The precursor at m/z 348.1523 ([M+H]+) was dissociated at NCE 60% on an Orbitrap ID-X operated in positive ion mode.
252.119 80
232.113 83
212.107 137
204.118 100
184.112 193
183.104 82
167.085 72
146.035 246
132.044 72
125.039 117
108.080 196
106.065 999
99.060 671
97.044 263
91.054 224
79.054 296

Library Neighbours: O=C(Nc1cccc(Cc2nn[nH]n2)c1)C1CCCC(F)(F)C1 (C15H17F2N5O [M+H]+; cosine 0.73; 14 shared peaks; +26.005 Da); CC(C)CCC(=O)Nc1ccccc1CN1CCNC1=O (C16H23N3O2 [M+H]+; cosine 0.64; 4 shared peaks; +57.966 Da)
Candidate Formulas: C18H19F2N3O2 (+1.4 ppm), C10H23F2N5O4S (+3.3 ppm), C15H26ClN3O2S (+4.6 ppm); 30 CHNOPSFCl formulas within 5 ppm
Formula: C18H19F2N3O2
Diagnostic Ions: 91.054 = benzyl/tropylium
Groups: amide; benzene ring; pyrimidine
Name: 3,3-difluoro-N-{3-[(2-oxo-1,2-dihydropyrimidin-1-yl)methyl]phenyl}cyclohexane-1-carboxamide
Smiles: O=C(Nc1cccc(Cn2cccnc2=O)c1)C1CCCC(F)(F)C1
